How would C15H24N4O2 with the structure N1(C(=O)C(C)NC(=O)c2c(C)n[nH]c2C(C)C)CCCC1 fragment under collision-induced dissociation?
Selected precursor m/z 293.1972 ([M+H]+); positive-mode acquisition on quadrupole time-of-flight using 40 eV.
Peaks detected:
83.0606 2 C4H7N2+
109.0401 4 C5H5N2O+
123.0559 5 C6H7N2O+
123.0922 6 C7H11N2+
133.0767 4 C8H9N2+
136.0634 2 C7H8N2O+
151.0869 100 C8H11N2O+
194.1292 24 C10H16N3O+
